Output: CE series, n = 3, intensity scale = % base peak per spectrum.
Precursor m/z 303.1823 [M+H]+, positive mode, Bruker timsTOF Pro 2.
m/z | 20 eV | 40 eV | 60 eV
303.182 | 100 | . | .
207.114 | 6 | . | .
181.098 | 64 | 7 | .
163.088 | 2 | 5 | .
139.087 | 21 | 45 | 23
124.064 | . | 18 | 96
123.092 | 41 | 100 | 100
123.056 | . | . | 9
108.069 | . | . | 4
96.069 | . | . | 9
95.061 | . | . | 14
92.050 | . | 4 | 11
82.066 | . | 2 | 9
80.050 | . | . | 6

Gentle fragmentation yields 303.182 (C16H23N4O2+) as the main ion, while stronger fragmentation makes 123.092 (C7H11N2+) the main ion.
Main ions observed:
181.098 C9H13N2O2+; 139.087 C7H11N2O+; 124.064 C6H8N2O+; 123.092 C7H11N2+; 95.061 C5H7N2+; 92.050 C6H6N+
Q: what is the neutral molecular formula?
C16H22N4O2
What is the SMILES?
COc1ccc(C)nc1NC(=O)CC(C)c1c(C)n[nH]c1C
